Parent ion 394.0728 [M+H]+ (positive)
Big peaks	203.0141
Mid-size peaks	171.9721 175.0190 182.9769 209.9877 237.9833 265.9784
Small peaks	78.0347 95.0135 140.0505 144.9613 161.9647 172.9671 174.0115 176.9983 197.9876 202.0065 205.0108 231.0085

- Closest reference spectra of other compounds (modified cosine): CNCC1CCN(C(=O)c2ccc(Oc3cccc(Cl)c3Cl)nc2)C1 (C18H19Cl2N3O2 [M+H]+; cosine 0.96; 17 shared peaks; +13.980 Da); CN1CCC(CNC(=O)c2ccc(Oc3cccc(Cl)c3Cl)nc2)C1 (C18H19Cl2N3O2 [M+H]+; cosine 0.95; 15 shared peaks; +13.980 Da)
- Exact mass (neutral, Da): 393.0647
- Elemental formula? C18H17Cl2N3O3
- What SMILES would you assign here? CN(CC(=O)NC1CC1)C(=O)c1ccc(Oc2cccc(Cl)c2Cl)nc1
- Annotated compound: N-cyclopropyl-2-{1-[6-(2,3-dichlorophenoxy)pyridin-3-yl]-N-methylformamido}acetamide
- MS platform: Bruker timsTOF Pro 2
- Collision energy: 60 eV
- CCS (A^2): 196.0
